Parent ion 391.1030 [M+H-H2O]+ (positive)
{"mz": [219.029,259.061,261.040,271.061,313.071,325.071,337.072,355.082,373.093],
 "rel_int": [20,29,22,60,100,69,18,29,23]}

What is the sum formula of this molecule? C19H20O10. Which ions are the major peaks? 373.093 C19H17O8+, 355.082 C19H15O7+, 325.071 C18H13O6+, 313.071 C17H13O6+, 271.061 C15H11O5+, 261.040 C13H9O6+, 259.061 C14H11O5+, 219.029 C11H7O5+. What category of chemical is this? Carbohydrates and carbohydrate conjugates. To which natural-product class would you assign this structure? Polyketides / Phloroglucinols. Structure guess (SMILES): O=C(c1ccc(O)cc1)c1c(O)cc(O)c(C2OC(CO)C(O)C(O)C2O)c1O. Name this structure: Iriflophenone 3-C-glucoside. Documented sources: Aquilaria sinensis. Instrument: Orbitrap ID-X. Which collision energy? NCE 20%.
